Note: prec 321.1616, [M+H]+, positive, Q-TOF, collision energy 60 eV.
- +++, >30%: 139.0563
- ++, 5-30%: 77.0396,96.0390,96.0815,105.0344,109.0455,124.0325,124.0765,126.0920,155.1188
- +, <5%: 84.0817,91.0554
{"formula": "C17H21FN2O3", "smiles": "COc1ccc(CC(=O)N2CCCC3C(=O)N(C)CC32)cc1F", "name": "(4aR,7aS)-1-[2-(3-fluoro-4-methoxyphenyl)acetyl]-6-methyl-octahydro-1H-pyrrolo[3,4-b]pyridin-5-one"}
